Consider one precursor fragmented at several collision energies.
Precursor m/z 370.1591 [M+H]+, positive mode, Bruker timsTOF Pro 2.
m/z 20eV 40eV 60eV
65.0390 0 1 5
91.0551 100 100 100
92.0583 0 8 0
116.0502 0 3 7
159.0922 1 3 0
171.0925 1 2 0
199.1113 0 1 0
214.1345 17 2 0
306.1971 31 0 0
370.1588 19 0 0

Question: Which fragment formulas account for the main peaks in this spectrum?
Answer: 214.1345 C13H16N3+; 91.0551 C7H7+
Question: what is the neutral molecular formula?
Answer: C20H23N3O2S
Question: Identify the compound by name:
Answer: 4-[(3-methyl-4-phenylmethanesulfonylpiperazin-1-yl)methyl]benzonitrile
Question: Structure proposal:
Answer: CC1CN(Cc2ccc(C#N)cc2)CCN1S(=O)(=O)Cc1ccccc1
